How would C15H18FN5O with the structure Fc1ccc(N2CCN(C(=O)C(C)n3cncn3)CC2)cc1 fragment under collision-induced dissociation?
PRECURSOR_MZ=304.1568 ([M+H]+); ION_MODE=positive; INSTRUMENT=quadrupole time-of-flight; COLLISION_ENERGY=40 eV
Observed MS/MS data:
M/Z  Int.  label
207.1293  0.253  C12H16FN2+
181.1137  0.150  C10H14FN2+
179.0982  1.000  C10H12FN2+
178.0903  0.359  C10H11FN2+
162.0717  0.060  C10H9FN+
150.0718  0.907  C9H9FN+
138.0715  0.186  C8H9FN+
124.0560  0.360  C7H7FN+
122.0404  0.333  C7H5FN+
96.0560  0.081  C4H6N3+
84.0810  0.255  C5H10N+
Ion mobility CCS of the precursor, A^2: 177.3
